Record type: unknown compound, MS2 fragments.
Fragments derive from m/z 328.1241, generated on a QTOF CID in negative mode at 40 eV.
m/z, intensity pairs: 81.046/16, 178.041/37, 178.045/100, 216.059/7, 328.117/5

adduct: [M-H]-
formula: C16H19N5OS
smiles: CCc1nc(NC2CCOC2c2nccn2C)c2ccsc2n1
